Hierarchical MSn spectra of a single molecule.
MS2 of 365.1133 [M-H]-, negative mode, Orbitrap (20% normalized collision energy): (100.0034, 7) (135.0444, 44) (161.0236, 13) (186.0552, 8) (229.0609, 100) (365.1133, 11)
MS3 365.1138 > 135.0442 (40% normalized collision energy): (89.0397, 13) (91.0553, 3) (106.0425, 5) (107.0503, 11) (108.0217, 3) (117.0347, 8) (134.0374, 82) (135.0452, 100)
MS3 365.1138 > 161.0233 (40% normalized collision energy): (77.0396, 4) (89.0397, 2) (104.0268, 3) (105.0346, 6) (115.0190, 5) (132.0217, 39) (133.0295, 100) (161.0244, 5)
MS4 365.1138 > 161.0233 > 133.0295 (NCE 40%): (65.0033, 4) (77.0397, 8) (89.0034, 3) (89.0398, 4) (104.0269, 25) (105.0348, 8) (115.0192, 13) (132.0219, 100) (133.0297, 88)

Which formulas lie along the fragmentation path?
C20H17N2O5- -(C12H10N2O3)-> C8H7O2-
C20H17N2O5- -(C11H12N2O2)-> C9H5O3- -(CO)-> C8H5O2-
{"formula": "C20H18N2O5", "smiles": "O=C(C=Cc1ccc(O)c(O)c1)NC(Cc1c[nH]c2ccccc12)C(=O)O", "name": "N-Caffeoyltryptophan"}
